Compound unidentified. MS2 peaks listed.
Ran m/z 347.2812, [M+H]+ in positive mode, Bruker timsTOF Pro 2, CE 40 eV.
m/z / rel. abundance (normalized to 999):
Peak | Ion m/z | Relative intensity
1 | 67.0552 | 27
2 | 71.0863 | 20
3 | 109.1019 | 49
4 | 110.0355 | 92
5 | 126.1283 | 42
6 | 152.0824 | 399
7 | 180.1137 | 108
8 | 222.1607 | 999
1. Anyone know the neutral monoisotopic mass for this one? 346.2733
2. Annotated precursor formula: C20H35N4O+
3. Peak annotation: 222.1607 C12H20N3O+, 180.1137 C9H14N3O+, 152.0824 C7H10N3O+
4. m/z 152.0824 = C7H10N3O+
5. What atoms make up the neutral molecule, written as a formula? C20H34N4O
6. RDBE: 6
7. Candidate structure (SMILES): CC(C)CCn1ncc(NC(=O)N2CCCC2C2CCC2)c1C(C)C
8. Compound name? 2-cyclobutyl-N-[1-(3-methylbutyl)-5-(propan-2-yl)-1H-pyrazol-4-yl]pyrrolidine-1-carboxamide
